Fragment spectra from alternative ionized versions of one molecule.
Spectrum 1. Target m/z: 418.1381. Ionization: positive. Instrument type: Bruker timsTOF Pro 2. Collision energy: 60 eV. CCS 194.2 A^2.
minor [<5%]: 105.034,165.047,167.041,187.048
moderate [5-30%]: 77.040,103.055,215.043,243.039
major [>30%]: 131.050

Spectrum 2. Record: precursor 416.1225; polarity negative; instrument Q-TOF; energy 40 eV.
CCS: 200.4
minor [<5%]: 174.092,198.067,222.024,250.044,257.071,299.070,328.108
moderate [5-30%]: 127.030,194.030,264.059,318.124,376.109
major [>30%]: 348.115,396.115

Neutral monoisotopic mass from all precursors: 417.1308 from 418.1381 as [M+H]+; 417.1298 from 416.1225 as [M-H]-.
{"formula": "C21H18F3N3O3", "fragments": "from the [M-H]- precursor, 396.115 C21H16F2N3O3-, 376.109 C21H15FN3O3-, 348.115 C20H15FN3O2-, 318.124 C19H16N3O2-, 194.030 C9H4F2N2O-", "smiles": "CCN(Cc1cc2ccccc2o1)C(=O)c1ccc2[nH]c(=O)n(CC(F)(F)F)c2c1"}
